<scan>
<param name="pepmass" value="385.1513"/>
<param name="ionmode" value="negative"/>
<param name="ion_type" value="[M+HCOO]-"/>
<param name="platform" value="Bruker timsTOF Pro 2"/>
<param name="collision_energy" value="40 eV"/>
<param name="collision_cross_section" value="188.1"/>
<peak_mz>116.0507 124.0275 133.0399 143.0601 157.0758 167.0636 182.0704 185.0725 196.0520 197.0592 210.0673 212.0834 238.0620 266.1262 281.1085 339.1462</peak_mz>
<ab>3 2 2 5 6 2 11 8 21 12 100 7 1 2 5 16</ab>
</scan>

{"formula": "C18H20N4O3", "smiles": "O=C(CN1Cc2c(cnn2-c2ccccc2)C1=O)NC1CC(CO)C1", "name": "2-{4-oxo-1-phenyl-1H,4H,5H,6H-pyrrolo[3,4-c]pyrazol-5-yl}-N-[(1s,3s)-3-(hydroxymethyl)cyclobutyl]acetamide"}
